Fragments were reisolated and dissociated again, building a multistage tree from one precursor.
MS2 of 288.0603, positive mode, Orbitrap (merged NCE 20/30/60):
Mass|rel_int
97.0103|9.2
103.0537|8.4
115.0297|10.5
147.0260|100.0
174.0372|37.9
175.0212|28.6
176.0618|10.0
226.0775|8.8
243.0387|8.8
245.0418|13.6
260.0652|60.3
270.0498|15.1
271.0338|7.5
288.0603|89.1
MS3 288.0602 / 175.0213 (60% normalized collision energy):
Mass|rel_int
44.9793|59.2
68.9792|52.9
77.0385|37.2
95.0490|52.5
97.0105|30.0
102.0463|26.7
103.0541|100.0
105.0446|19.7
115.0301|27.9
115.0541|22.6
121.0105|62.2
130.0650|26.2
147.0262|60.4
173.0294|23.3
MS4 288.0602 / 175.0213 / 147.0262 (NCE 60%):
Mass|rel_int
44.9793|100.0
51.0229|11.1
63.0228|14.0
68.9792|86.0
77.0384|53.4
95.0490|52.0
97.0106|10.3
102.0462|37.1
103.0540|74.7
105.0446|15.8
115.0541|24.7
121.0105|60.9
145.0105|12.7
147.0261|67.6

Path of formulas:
C14H11FN3OS+, minus C4H4FN3 gives C10H7OS+, minus CO gives C9H7S+
Question: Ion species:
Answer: [M+H-H2O]+
Question: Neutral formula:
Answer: C14H12FN3O2S
Question: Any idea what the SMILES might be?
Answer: c1(NCC(O)(c2ccoc2)c2cccs2)ncc(F)cn1
Question: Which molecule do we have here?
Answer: 2-[(5-fluoropyrimidin-2-yl)amino]-1-(furan-3-yl)-1-(thiophen-2-yl)ethan-1-ol
